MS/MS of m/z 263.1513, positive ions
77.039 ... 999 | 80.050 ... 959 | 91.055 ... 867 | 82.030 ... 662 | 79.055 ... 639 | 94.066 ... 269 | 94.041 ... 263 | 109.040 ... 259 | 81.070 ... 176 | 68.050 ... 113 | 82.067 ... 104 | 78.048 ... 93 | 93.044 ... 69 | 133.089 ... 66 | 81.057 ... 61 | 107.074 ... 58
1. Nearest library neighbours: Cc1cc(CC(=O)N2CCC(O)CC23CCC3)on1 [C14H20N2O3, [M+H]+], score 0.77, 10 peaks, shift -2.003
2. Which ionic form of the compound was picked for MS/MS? [M+H]+
3. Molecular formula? C13H18N4O2
4. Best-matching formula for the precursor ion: C13H19N4O2+
5. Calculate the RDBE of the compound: 7
6. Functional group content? amide; methoxy; primary amine; pyrrolidine; pyrimidine
7. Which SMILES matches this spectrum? C1CCC12CN(C(=O)c1cc(OC)ncn1)CC2N
8. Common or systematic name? 6-(6-methoxypyrimidine-4-carbonyl)-6-azaspiro[3.4]octan-8-amine
9. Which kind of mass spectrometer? Bruker timsTOF Pro 2
10. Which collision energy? 60 eV
